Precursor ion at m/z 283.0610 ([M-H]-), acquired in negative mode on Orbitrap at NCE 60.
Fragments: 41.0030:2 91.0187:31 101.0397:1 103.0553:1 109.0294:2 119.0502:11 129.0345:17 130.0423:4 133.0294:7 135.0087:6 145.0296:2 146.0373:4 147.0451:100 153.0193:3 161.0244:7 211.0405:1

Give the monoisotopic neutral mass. 284.0685
Looking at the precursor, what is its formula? C16H11O5-
Fragment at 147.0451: C9H7O2-
Empirical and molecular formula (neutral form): C16H12O5
How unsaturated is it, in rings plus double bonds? 11
Proposed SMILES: O=C1C(=Cc2ccc(O)c(O)c2)COc2cc(O)ccc21
Q: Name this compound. Sappanone a
